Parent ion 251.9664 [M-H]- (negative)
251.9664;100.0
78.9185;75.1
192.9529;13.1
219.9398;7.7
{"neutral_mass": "252.9738", "formula": "C10H8BrNO2", "fragments": "219.9398 C9H3BrNO-, 192.9529 C8H4BrN-, 78.9185 Br-", "neutral_losses": "CH4O (methanol) to 219.9398", "diagnostic_ions": "78.9185 = bromide", "class": "Organoheterocyclic compounds > Indoles and derivatives", "groups": "ester, methoxy, benzene ring, indole, aryl bromide", "smiles": "COC(=O)c1c[nH]c2ccc(Br)cc12", "instrument": "Orbitrap ID-X", "collision_energy": "merged NCE 20/45/60"}
